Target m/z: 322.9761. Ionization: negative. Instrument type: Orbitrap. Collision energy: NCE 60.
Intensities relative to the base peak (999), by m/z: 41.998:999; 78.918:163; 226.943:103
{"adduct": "[M-H]-", "formula": "C9H8BrF3N4O", "precursor_ion": "C9H7BrF3N4O-", "fragments": "226.943 C5H3BrF3N2-, 78.918 Br-, 41.998 CNO-", "smiles": "Cc1c(Br)c(C(F)(F)F)nn1CC(=O)NCC#N"}
